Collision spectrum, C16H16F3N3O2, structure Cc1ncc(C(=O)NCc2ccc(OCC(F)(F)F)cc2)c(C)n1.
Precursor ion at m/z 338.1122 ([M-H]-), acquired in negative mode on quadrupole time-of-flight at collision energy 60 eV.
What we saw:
strong (>30%): 93.0323 107.0569 107.0610 118.0290 118.0324 120.0442 120.0511
Collision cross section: 204.8
